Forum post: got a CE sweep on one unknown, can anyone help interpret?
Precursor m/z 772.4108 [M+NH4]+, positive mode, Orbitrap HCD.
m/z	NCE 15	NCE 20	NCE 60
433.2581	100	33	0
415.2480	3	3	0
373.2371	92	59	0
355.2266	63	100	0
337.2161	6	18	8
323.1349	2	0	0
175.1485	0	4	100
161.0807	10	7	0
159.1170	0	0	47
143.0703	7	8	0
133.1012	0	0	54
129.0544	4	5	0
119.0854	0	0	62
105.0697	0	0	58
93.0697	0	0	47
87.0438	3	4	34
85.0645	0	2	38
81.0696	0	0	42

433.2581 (C25H37O6+) dominates at low energy and 175.1485 (C13H19+) at high energy.
FRAGMENTS: 433.2581 C25H37O6+, 373.2371 C23H33O4+, 355.2266 C23H31O3+, 337.2161 C23H29O2+, 175.1485 C13H19+, 159.1170 C12H15+, 133.1012 C10H13+, 119.0854 C9H11+
FORMULA: C38H58O15
SMILES: COC1C(O)C(C)OC(OC2C(CO)OC(OC3CC4CCC5C(CCC6(C)C(C7=CC(=O)OC7)CCC56O)C4(C)C(OC(C)=O)C3)C(O)C2O)C1O
